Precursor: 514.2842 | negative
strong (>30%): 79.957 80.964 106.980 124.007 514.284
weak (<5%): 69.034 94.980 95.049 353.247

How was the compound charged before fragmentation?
[M-H]-
Theoretical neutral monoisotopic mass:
515.2917
Formula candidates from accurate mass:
C26H45NO7S (-0.4 ppm), C19H45N7O5S2 (-1.7 ppm), C19H42FN7O6S (+2.6 ppm), C28H39F2N5S (+4.0 ppm), C20H47ClN7O2PS (-4.5 ppm); 72 CHNOPSFCl formulas within 5 ppm
Composition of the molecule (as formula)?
C26H45NO7S
Formula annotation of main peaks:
124.007 C2H6NO3S-, 106.980 C2H3O3S-, 94.980 CH3O3S-, 80.964 HO3S-, 79.957 O3S-
How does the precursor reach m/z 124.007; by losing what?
C24H38O4
Do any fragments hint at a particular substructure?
124.007 = taurine, 79.957 = SO3 radical anion
Classify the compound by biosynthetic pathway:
Terpenoids / Steroids / Cholane steroids
What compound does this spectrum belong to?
Taurocholic acid
Structure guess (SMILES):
CC(CCC(=O)NCCS(=O)(=O)O)C1CCC2C3C(O)CC4CC(O)CCC4(C)C3CC(O)C12C
List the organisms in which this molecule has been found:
Homo sapiens
Which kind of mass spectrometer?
Orbitrap ID-X
Which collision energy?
NCE 75%
